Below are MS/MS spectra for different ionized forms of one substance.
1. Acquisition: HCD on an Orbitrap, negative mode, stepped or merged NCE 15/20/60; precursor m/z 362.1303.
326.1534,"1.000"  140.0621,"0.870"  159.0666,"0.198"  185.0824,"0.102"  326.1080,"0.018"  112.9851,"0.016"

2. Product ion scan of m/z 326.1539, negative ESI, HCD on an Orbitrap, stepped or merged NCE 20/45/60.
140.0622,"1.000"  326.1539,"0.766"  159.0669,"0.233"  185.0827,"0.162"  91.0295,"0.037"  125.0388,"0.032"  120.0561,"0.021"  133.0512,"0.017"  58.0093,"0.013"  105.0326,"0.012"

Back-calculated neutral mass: 327.1609 from 362.1303 as [M+Cl]-; 327.1612 from 326.1539 as [M-H]-.
formula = C16H18FN7
fragments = from the [M+Cl]- precursor, 326.1534 C16H17FN7-; 185.0824 C10H9N4-
smiles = n1cnc2cc[nH]c2c1N1CCN(c2ncnc(CC)c2F)CC1
